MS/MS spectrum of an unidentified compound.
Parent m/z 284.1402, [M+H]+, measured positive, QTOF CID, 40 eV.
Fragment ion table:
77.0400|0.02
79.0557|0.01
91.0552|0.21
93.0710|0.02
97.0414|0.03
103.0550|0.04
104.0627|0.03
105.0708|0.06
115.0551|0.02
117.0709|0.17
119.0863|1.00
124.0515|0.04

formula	C16H17N3O2
smiles	Cc1ccccc1C(C)Cc1nc(-c2ncoc2C)no1
